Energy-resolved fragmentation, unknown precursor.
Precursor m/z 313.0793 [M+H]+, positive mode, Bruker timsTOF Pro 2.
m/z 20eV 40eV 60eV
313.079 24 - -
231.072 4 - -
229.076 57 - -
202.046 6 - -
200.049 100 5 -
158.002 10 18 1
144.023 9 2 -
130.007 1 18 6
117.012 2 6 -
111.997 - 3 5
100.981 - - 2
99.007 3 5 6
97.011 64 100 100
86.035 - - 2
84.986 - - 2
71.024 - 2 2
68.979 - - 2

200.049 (C7H10N3O2S+) is most intense at low collision energy but is overtaken by 97.011 (C5H5S+) at high collision energy.
{"fragments": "229.076 C8H13N4O2S+, 200.049 C7H10N3O2S+, 158.002 C4H4N3O2S+, 130.007 C3H4N3OS+, 97.011 C5H5S+", "formula": "C12H16N4O2S2", "smiles": "CCCn1c(O)nnc1SCC(=O)NCc1cccs1"}
